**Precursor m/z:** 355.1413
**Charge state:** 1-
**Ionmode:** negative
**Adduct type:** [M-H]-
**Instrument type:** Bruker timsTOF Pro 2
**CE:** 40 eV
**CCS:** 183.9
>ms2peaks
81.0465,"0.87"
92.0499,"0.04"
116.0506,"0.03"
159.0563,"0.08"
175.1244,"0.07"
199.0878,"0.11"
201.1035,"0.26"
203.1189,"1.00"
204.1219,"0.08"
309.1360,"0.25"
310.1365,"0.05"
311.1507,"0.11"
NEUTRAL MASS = 356.1485
CANDIDATE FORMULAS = C18H20N4O4 (+0.3 ppm), C12H26Cl2N6O2 (-2.4 ppm), C16H17FN8O (-6.6 ppm), C13H26FN2O6P (-7.5 ppm); 71 CHNOPSFCl formulas within 10 ppm
FORMULA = C18H20N4O4
FRAGMENTS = 203.1189 C12H15N2O-, 201.1035 C12H13N2O-, 81.0465 C4H5N2-
SMILES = Cn1cc(C(=O)Nc2cccc(C(=O)N3CCCCC3C(=O)O)c2)cn1
NAME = 1-[3-(1-methyl-1H-pyrazole-4-amido)benzoyl]piperidine-2-carboxylic acid
